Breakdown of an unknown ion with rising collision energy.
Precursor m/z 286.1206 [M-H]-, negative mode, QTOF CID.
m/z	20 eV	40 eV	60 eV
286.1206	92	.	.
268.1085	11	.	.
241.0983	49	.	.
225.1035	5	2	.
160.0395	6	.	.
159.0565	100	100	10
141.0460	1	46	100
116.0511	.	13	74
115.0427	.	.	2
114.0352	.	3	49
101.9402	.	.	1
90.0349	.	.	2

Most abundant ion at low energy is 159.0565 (C9H7N2O-); at high energy it is 141.0460 (C9H5N2-).
Label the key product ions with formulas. 268.1085 C15H14N3O2-, 241.0983 C14H13N2O2-, 159.0565 C9H7N2O-, 141.0460 C9H5N2-, 116.0511 C8H6N-, 114.0352 C8H4N-
State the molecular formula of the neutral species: C15H17N3O3
Which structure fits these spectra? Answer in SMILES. NC(=O)C1(O)CCN(C(=O)c2cccc3cc[nH]c23)CC1
